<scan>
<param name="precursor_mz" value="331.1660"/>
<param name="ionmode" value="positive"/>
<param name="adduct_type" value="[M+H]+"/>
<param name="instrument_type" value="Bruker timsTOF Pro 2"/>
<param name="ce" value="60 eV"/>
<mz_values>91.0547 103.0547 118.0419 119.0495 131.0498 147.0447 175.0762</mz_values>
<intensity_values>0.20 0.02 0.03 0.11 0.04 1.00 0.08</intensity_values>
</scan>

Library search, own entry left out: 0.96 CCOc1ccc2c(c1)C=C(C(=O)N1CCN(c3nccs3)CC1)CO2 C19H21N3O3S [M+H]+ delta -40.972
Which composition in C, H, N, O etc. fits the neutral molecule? C18H22N2O4
Fragment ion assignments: 147.0447 C9H7O2+; 119.0495 C8H7O+; 91.0547 C7H7+
Note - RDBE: 9
In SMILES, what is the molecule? CCOc1ccc2c(c1)C=C(C(=O)NC1CCCCNC1=O)CO2
